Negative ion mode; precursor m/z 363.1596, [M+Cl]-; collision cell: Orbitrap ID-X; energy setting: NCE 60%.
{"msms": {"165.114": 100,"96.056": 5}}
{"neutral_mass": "328.1899", "formula": "C18H24N4O2", "smiles": "COc1ccc(CCC(=O)N2CCCC(c3n[nH]c(C)n3)C2)cc1", "name": "3-(4-METHOXYPHENYL)-1-[3-(5-METHYL-4H-1,2,4-TRIAZOL-3-YL)PIPERIDIN-1-YL]PROPAN-1-ONE"}
